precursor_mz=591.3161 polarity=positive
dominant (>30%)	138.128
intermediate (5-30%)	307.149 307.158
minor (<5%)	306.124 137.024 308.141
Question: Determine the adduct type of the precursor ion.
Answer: [2M+Na]+
Question: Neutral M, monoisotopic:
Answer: 284.1637
Question: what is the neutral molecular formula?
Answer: C16H20N4O
Question: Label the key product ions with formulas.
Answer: 138.128 C9H16N+
Question: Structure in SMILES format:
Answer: C1CCC(c2nc(-c3ccccn3)no2)N1C1CCCC1
Question: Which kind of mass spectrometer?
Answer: Bruker timsTOF Pro 2
Question: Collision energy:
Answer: 40 eV
Question: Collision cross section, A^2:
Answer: 231.3
